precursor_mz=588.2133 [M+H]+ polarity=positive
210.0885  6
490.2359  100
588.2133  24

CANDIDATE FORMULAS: C26H31FN7O6P (+0.5 ppm), C17H31F6N9O5S (-2.2 ppm), C24H31F2N5O10 (+3.6 ppm); 297 CHNOPSFCl formulas within 5 ppm
FORMULA: C26H31FN7O6P
CLASS: Diazanaphthalenes / Benzodiazines
NAME: Barasertib
SMILES: CCN(CCCOc1ccc2c(Nc3cc(CC(=O)Nc4cccc(F)c4)[nH]n3)ncnc2c1)CCOP(=O)(O)O
INSTRUMENT: Orbitrap ID-X
COLLISION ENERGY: NCE 20%
